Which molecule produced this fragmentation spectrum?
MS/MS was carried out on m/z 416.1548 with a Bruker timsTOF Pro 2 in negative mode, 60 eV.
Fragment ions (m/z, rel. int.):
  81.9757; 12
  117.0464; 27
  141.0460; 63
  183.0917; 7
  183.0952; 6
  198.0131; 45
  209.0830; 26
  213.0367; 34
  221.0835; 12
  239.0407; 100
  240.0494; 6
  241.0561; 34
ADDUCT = [M-H]-
NEUTRAL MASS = 417.1623
FORMULA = C23H23N5OS
GROUPS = amide; thioether; benzene ring; pyrazole; pyrimidine
SMILES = Cc1cc(C)c(NC(=O)CSc2nc(C)nc3c2cnn3-c2ccccc2)c(C)c1
